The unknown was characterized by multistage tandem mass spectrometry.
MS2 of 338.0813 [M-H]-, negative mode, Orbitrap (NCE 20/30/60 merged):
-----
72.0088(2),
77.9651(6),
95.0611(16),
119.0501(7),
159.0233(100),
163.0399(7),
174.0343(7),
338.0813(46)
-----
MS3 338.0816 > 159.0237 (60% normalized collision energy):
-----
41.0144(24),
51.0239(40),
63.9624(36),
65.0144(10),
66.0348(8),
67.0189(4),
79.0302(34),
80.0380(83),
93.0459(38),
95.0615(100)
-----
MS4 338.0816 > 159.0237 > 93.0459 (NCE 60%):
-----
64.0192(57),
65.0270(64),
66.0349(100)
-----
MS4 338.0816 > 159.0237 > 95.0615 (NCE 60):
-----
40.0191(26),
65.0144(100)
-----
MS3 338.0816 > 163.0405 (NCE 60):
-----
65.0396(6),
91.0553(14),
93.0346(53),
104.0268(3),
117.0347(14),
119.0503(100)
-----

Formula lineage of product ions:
C14H16N3O5S- -(C9H9NO3)-> C5H7N2O2S- -(H2O2S)-> C5H5N2-
C14H16N3O5S- -(C9H9NO3)-> C5H7N2O2S- -(O2S)-> C5H7N2-
C14H16N3O5S- -(C5H9N3O2S)-> C9H7O3-
formula	C14H17N3O5S
smiles	Cc1c(S(=O)(=O)NC(Cc2ccc(O)cc2)C(=O)O)cnn1C
